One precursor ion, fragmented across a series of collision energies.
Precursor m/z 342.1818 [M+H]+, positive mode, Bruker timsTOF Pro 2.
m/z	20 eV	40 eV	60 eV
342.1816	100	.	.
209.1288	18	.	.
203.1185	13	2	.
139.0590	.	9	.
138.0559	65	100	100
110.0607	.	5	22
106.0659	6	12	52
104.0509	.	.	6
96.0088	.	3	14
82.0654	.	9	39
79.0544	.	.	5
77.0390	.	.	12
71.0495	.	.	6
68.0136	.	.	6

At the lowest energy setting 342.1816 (C19H24N3O3+) is the base peak; at the highest, 138.0559 (C7H8NO2+) is.
{"fragments": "209.1288 C11H17N2O2+, 203.1185 C12H15N2O+, 138.0559 C7H8NO2+, 110.0607 C6H8NO+, 106.0659 C7H8N+, 96.0088 C4H2NO2+, 82.0654 C5H8N+, 77.0390 C6H5+", "formula": "C19H23N3O3", "smiles": "CCN(C(=O)c1ncoc1C(C)C)C1CCN(c2ccccc2)C1=O"}
